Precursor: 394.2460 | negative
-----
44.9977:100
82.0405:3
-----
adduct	[M+HCOO]-
formula	C18H31N5O2
smiles	C(CC(=O)NCC(C)N1CCOCC1)C1C(C)Nc2ccnn2C1C
instrument	Orbitrap ID-X
collision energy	NCE 60
